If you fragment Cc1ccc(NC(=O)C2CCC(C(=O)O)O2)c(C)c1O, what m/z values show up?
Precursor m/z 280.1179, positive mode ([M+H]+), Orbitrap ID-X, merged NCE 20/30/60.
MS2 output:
69.0332 62 C4H5O+
87.0440 61 C4H7O2+
138.0914 74 C8H12NO+
188.1070 34 C12H14NO+
190.0863 57 C11H12NO2+
206.1177 72 C12H16NO2+
234.1128 100 C13H16NO3+
280.1187 40 C14H18NO5+
